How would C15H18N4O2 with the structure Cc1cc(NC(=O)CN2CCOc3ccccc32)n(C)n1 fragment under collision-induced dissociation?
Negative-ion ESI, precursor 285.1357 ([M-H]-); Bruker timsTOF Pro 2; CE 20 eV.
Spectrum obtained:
[285.136:100.0];[174.056:35.0];[148.041:55.1];[136.077:3.5];[120.046:29.4];[118.030:14.8];[110.073:60.7];[95.049:3.5]
